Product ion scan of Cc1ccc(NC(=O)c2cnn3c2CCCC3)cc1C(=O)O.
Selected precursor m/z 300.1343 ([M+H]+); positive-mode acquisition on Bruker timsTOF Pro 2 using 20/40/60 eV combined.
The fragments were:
ProductMz,INTENSITY,assignment
81.046,48,C4H5N2+
94.066,33,C6H8N+
121.040,73,C6H5N2O+
121.076,34,C7H9N2+
123.092,60,C7H11N2+
149.072,1000,C8H9N2O+
282.125,449,C16H16N3O2+
300.135,544,C16H18N3O3+
